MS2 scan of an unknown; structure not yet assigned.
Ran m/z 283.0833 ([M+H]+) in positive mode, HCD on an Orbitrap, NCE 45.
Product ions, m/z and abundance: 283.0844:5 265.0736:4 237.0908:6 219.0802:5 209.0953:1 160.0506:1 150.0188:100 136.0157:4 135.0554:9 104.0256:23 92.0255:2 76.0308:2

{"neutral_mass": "282.0753", "precursor_ion": "C14H11N4O3+", "fragments": "237.0908 C14H11N3O+, 150.0188 C7H4NO3+, 104.0256 C7H4O+", "formula": "C14H10N4O3", "rdbe": "12", "groups": "amide, nitro, benzene ring, imidazole", "smiles": "O=C(Nc1nc2ccccc2[nH]1)c1cccc([N+](=O)[O-])c1", "name": "N-(1H-benzo[d]imidazol-2-yl)-3-nitrobenzamide"}
